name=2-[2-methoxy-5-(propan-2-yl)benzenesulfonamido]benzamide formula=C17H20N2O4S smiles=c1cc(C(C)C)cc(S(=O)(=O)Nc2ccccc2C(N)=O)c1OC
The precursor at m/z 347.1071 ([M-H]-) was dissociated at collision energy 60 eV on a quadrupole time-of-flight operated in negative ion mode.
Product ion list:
strong (>30%): 117.0461 [C7H5N2-] 181.0533 192.0817 208.0766 224.1083
medium (5-30%): 92.0507 [C6H6N-] 118.0424 210.0917
